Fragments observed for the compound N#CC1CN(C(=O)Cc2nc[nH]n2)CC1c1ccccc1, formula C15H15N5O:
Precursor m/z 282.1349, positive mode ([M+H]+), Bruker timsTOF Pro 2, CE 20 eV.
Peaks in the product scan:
82.041:27 = C3H4N3+
110.036:31 = C4H4N3O+
173.108:88 = C11H13N2+
282.136:100 = C15H16N5O+
